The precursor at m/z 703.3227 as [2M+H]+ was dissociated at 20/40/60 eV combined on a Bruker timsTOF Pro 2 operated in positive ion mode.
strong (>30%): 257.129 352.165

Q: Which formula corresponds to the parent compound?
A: C20H21N3O3
Q: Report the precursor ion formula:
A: C40H43N6O6+
Q: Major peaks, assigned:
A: 352.165 C20H22N3O3+; 257.129 C15H17N2O2+
Q: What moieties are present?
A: amide; methoxy; benzene ring; pyridine; indole; pyrrolidine
Q: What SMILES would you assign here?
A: COC1CC(COc2cccnc2)N(C(=O)c2cccc3cc[nH]c23)C1
